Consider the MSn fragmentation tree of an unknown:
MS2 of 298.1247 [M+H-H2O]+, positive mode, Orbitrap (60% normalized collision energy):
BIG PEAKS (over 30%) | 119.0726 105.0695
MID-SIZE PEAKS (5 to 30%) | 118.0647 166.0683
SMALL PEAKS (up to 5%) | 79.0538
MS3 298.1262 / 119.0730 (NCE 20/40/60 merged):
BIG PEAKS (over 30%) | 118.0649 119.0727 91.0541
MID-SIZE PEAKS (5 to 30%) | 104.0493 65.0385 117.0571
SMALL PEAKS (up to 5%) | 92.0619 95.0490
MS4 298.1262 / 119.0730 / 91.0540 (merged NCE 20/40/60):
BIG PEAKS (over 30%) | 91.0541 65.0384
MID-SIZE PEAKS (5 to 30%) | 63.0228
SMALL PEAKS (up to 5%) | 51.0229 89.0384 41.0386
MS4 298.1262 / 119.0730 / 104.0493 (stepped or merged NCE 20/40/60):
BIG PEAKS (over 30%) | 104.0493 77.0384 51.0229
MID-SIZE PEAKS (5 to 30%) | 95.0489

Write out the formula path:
C18H20NOS+, minus C10H11OS gives C8H9N+, minus CH2N gives C7H7+
C18H20NOS+, minus C10H11OS gives C8H9N+, minus CH3 gives C7H6N+
Top-ranked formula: C18H21NO2S. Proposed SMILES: C(C(=O)NCC(O)c1ccc(SC)cc1)c1cccc(C)c1.
